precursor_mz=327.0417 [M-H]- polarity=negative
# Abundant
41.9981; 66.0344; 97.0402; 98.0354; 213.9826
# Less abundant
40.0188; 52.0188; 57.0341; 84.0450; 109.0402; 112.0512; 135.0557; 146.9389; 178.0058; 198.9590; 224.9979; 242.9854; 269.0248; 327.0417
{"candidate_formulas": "C13H14Cl2N4O2 (-1.2 ppm), C9H12ClF3N6S (+1.5 ppm), C10H17ClN2O6S (-1.9 ppm); 51 CHNOPSFCl formulas within 5 ppm", "formula": "C13H14Cl2N4O2", "precursor_ion": "C13H13Cl2N4O2-", "fragments": "97.0402 C4H5N2O-, 66.0344 C4H4N-, 41.9981 CNO-", "diagnostic_ions": "41.9981 = cyanate", "groups": "amide; alcohol; benzene ring; aryl chloride", "smiles": "C(C(=O)NC(C)c1ccc(Cl)cc1Cl)n1cc(CO)nn1", "instrument": "Orbitrap ID-X", "collision_energy": "NCE 30"}
